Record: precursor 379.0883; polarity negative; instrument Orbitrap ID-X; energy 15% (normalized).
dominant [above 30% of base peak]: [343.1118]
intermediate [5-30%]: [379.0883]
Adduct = [M+Cl]-
Formula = C18H20N2O3S
Precursor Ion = C18H20ClN2O3S-
Fragments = 343.1118 C18H19N2O3S-
Smiles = COc1cccc(NC(=O)CNC(=O)c2cc3c(s2)CCCC3)c1
